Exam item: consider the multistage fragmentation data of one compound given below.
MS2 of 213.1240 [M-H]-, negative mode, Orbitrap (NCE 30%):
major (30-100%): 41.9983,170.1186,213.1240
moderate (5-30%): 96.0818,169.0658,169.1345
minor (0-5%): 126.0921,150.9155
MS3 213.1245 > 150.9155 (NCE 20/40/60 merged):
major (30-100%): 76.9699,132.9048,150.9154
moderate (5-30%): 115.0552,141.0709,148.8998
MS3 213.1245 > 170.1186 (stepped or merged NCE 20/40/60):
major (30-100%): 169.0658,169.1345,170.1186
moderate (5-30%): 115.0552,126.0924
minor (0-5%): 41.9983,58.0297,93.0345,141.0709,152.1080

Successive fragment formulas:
C10H17N2O3- -(CHNO)-> C9H16NO2-
Question: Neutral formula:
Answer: C10H18N2O3
Question: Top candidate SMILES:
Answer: CC1NC(=O)NC1CCCCCC(=O)O
Question: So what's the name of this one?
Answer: d-Desthiobiotin
Question: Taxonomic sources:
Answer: Escherichia coli
